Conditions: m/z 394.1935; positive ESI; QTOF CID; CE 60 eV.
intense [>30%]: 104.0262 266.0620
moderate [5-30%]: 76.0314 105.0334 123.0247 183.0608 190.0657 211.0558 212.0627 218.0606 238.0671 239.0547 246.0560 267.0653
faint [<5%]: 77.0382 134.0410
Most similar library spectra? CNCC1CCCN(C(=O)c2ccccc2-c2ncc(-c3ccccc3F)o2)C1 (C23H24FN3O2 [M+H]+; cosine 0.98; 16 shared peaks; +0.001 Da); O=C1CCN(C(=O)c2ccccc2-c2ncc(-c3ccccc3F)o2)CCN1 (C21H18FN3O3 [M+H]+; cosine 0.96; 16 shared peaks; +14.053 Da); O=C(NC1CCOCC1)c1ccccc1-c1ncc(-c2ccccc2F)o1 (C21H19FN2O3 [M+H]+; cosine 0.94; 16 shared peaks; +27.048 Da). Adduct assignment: [M+H]+. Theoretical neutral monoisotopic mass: 393.1853. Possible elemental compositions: C10H23F4N9O3 (+0.6 ppm), C12H27ClF3N7O2 (-1.2 ppm), C11H28FN5O9 (-2.2 ppm), C23H24FN3O2 (+2.5 ppm), C18H24F5N3O (+5.8 ppm); 81 CHNOPSFCl formulas within 10 ppm. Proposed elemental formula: C23H24FN3O2. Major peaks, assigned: 266.0620 C16H9FNO2+, 246.0560 C16H8NO2+, 238.0671 C15H9FNO+, 134.0410 C8H5FN+. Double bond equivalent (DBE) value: 13. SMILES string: CC(N)C1CCCN(C(=O)c2ccccc2-c2ncc(-c3ccccc3F)o2)C1. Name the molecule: 1-(1-{2-[5-(2-fluorophenyl)-1,3-oxazol-2-yl]benzoyl}piperidin-3-yl)ethan-1-amine.
